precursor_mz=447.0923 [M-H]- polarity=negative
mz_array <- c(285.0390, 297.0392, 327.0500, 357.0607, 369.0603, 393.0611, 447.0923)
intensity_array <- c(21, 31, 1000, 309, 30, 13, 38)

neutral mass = 448.1006
formula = C21H20O11
rdbe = 12
class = Flavonoid glycosides
np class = Shikimates and Phenylpropanoids > Flavonoids > Flavones
smiles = O=c1cc(-c2ccc(O)c(O)c2)oc2c(C3OC(CO)C(O)C(O)C3O)c(O)cc(O)c12
name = Orientin
instrument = Orbitrap ID-X
collision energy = NCE 30
